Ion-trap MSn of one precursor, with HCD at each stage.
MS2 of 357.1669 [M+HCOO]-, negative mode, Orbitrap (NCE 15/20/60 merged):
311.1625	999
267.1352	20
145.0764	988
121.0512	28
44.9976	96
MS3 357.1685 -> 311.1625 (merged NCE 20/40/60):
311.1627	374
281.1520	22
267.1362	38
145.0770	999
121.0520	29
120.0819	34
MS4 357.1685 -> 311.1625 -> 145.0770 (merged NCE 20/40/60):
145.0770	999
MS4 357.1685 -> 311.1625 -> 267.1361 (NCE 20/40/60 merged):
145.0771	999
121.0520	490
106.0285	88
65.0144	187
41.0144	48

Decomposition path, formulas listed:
C17H21N6O3- -(CH2O2)-> C16H19N6O- -(C2H4O)-> C14H15N6-
Question: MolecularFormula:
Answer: C16H20N6O
Question: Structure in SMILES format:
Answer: Cc1cc(C)cc(Nc2nc(NCCO)c3cnn(C)c3n2)c1
Question: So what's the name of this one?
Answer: 2-((6-((3,5-dimethylphenyl)amino)-1-methyl-1H-pyrazolo[3,4-d]pyrimidin-4-yl)amino)ethanol
